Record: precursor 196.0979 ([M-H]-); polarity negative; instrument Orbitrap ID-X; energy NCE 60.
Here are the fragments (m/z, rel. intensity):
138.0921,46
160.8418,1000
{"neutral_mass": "197.1052", "formula": "C10H15NO3", "fragments": "138.0921 C8H12NO-", "rdbe": "4", "groups": "carboxylic acid; lactam", "smiles": "O=C(O)C1CC(=O)N(C2CCCC2)C1", "name": "1-cyclopentyl-5-oxopyrrolidine-3-carboxylic acid"}
